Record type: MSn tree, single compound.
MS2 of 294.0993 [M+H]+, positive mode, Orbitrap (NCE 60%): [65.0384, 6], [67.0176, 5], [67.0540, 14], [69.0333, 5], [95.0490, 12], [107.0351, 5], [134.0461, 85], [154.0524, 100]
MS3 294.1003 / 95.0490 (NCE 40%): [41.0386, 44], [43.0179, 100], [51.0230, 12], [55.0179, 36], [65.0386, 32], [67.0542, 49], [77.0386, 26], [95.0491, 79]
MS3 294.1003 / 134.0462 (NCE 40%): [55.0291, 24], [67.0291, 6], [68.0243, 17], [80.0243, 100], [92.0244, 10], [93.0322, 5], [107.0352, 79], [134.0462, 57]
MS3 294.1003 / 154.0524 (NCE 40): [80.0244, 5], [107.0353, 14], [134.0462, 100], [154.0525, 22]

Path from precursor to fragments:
C12H13FN5O3+, minus C6H6FN5O2 gives C6H7O+
C12H13FN5O3+, minus C7H9FO3 gives C5H4N5+
C12H13FN5O3+, minus C7H8O3 gives C5H5FN5+
Formula	C12H12FN5O3
Smiles	C#CC1(CO)OC(n2cnc3c(N)nc(F)nc32)CC1O
Name	Islatravir
